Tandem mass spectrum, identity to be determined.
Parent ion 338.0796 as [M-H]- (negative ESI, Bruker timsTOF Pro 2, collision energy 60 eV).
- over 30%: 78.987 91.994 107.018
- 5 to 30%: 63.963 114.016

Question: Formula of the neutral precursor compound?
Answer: C12H16F3N3O3S
Question: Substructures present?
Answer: amide; sulfone; pyridine; trifluoromethyl
Question: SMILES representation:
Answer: CC(C(=O)NCCNc1ccc(C(F)(F)F)cn1)S(C)(=O)=O
